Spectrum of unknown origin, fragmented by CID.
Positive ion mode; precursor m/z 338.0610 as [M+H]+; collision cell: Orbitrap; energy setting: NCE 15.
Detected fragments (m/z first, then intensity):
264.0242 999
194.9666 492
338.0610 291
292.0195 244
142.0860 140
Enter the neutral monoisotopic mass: 337.0539
Write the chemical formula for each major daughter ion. 292.0195 C14H11ClNO2S+; 264.0242 C13H11ClNOS+; 194.9666 C9H4ClOS+; 142.0860 C7H12NO2+
m/z 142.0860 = C7H12NO2+
From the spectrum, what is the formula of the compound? C16H16ClNO3S
In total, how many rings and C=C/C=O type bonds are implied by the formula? 9
Substructures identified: ester, amide, benzene ring, pyrrolidine, thiophene, aryl chloride
Identify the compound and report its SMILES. CCOC(=O)C1CCCN1C(=O)c1sc2ccccc2c1Cl
